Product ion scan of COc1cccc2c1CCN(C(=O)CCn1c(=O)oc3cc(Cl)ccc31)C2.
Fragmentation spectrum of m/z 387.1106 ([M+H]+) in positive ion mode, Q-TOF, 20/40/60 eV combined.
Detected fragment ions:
high: [387.112 [C20H20ClN2O4+] / 224.012 [C10H7ClNO3+] / 182.001 [C8H5ClNO2+] / 164.108 [C10H14NO+]]
mid: [218.119 [C13H16NO2+] / 170.001 [C7H5ClNO2+] / 138.011 [C7H5ClN+] / 135.081 [C9H11O+] / 111.000 / 102.035 [C7H4N+]]
low: [162.092 [C10H12NO+] / 147.081 [C10H11O+] / 132.082 [C9H10N+] / 105.070 [C8H9+]]
Collision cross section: 193.3
